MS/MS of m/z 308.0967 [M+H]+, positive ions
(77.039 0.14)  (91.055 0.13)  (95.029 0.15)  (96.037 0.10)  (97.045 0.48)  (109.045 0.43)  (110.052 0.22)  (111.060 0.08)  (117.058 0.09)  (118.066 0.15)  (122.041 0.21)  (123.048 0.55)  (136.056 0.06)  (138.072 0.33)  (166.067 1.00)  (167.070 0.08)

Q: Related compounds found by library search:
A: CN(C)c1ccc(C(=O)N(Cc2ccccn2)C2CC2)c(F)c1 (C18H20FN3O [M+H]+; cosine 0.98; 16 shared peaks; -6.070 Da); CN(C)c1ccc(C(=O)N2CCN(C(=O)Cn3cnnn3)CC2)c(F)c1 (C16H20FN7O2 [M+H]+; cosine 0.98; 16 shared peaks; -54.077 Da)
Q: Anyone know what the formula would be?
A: C15H15ClFN3O
Q: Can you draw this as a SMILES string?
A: CN(C)c1ccc(C(=O)NCc2cc(Cl)ccn2)c(F)c1
Q: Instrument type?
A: Bruker timsTOF Pro 2
Q: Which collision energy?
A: 60 eV
Q: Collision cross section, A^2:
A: 170.4
